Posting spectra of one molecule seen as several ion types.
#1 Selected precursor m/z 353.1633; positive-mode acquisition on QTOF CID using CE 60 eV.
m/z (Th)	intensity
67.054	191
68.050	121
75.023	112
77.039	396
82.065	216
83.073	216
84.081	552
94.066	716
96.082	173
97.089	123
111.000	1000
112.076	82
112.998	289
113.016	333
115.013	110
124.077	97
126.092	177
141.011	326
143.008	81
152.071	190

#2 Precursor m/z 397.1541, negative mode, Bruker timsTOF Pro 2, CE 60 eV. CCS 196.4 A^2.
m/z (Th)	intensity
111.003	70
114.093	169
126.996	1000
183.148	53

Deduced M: 352.1560 from 353.1633 as [M+H]+; 352.1559 from 397.1541 as [M+HCOO]-.
1. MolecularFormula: C18H25ClN2O3
2. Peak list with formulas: from the [M+H]+ precursor, 113.016 C6H6Cl+, 111.000 C6H4Cl+, 94.066 C6H8N+, 84.081 C5H10N+, 77.039 C6H5+
3. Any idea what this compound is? 1-[2-(4-chlorophenoxy)acetyl]-N-(2-methylpropyl)piperidine-3-carboxamide
4. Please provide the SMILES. CC(C)CNC(=O)C1CCCN(C(=O)COc2ccc(Cl)cc2)C1
